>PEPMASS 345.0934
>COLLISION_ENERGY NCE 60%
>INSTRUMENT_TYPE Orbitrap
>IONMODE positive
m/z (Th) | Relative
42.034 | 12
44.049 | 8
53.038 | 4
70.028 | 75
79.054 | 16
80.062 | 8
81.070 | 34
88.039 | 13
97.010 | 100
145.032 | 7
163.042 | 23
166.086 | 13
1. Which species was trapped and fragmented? [M+H]+
2. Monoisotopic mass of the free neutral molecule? 344.0864
3. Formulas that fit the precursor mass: C14H20N2O4S2 (-0.9 ppm), C12H20ClF2N2O3P (-2.0 ppm), C7H17F4N4O5P (-3.3 ppm), C14H24Cl2FO2P (-4.0 ppm), C11H19Cl2F5N2 (+4.6 ppm); 49 CHNOPSFCl formulas within 5 ppm
4. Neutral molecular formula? C14H20N2O4S2
5. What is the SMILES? O=C(NCc1cccs1)N1CCOC2(CCS(=O)(=O)CC2)C1
